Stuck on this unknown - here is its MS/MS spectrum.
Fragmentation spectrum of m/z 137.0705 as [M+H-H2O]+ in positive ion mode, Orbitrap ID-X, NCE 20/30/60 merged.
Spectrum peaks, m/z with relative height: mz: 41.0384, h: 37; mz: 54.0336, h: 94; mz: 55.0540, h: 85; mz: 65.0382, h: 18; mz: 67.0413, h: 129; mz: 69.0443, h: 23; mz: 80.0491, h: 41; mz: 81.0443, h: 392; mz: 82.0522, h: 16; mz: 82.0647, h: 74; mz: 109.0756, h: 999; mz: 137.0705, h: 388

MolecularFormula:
C7H10N2O2
Putative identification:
3-(1H-imidazol-4-yl)-2-methylpropanoic acid
Give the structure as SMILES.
CC(Cc1cnc[nH]1)C(=O)O
